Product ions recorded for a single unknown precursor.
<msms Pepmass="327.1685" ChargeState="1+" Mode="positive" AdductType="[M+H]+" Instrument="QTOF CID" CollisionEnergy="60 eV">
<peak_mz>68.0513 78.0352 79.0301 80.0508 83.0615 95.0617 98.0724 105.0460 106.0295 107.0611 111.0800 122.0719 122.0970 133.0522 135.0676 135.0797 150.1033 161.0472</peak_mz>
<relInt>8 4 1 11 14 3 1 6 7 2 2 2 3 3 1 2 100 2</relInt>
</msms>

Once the [M+H]+ adduct is accounted for, M = 327.1685 - 1.0073 = 326.1612 Da.
formula_candidates=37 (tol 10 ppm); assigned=C15H18N8O; error=+2.7 ppm; rdbe=11
Fragment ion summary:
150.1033 C8H12N3+, loss of C7H7N5O
105.0460 C6H5N2+, loss of C9H14N6O
83.0615 C4H7N2+, loss of C11H12N6O
80.0508 C5H6N+, loss of C10H13N7O
68.0513 C4H6N+, loss of C11H13N7O
Note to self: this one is CCc1nc2n(n1)CCCC2NC(=O)Nc1ccc2[nH]nnc2c1, C15H18N8O.
